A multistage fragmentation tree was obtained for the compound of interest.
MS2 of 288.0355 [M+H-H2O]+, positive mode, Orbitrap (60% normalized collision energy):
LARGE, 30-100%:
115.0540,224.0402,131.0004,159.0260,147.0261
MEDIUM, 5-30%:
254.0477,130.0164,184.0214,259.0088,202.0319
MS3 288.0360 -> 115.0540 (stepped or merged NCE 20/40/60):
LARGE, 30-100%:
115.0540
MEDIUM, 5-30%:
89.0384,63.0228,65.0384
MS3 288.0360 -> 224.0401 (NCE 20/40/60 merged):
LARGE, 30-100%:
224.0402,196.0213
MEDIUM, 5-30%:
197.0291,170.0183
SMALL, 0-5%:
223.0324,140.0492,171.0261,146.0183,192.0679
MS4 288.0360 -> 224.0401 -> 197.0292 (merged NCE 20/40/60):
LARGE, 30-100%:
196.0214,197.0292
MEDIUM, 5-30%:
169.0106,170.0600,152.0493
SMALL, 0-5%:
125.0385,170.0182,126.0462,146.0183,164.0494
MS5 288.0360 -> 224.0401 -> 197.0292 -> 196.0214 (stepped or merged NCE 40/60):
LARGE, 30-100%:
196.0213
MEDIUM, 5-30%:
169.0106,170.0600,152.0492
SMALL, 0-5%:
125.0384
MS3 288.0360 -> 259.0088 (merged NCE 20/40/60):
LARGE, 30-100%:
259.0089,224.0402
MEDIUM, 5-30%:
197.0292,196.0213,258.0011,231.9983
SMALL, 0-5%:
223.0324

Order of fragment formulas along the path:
C14H11ClN3S+ -(CH3N)-> C13H8ClN2S+
1. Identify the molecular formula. C14H12ClN3OS
2. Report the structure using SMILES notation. OC(CNc1ncc(Cl)cn1)c1csc2ccccc12
